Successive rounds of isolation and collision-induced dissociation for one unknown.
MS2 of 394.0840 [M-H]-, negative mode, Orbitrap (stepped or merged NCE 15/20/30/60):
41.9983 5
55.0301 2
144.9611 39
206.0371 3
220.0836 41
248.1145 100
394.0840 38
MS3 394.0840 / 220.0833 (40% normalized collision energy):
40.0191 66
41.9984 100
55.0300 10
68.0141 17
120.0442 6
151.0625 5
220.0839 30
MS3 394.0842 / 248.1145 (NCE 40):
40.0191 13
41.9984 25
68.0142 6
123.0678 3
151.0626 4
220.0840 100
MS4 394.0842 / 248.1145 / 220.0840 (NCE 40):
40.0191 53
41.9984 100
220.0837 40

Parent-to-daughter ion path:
C17H18Cl2N5O2-, minus C8H8Cl2 gives C9H10N5O2-
C17H18Cl2N5O2-, minus C6H4Cl2 gives C11H14N5O2-, minus C2H4 gives C9H10N5O2-
State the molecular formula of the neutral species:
C17H19Cl2N5O2
Elucidated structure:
C(NC(=O)C1CCCN1C(=O)c1cc(Cl)ccc1Cl)c1nnc(C)n1C
